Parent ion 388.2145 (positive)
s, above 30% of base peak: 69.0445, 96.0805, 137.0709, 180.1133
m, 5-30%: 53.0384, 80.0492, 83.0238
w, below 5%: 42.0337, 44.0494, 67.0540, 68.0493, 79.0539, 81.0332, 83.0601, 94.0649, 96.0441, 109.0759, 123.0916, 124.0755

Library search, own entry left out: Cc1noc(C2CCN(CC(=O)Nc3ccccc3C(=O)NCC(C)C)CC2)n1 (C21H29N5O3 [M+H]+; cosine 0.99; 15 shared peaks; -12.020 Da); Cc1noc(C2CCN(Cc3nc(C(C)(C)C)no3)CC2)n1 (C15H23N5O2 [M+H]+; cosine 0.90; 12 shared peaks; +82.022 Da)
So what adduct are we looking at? [M+H]+
Possible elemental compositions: C11H28F2N9O2P (+0.2 ppm), C20H26FN5O2 (+0.4 ppm), C17H35F2NO2S2 (-1.3 ppm), C18H31FN3O3P (-3.8 ppm); 29 CHNOPSFCl formulas within 5 ppm
MolecularFormula: C20H26FN5O2
Report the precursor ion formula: C20H27FN5O2+
Peak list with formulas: 180.1133 C9H14N3O+; 137.0709 C7H9N2O+; 69.0445 C3H5N2+
Key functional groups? amide, tertiary amine, aniline nitrogen, benzene ring, piperidine, piperazine, aryl fluoride
Give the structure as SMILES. Cc1noc(C2CCN(CC(=O)N3CCN(c4ccccc4F)CC3)CC2)n1
MS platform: Orbitrap ID-X
Energy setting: 60% (normalized)
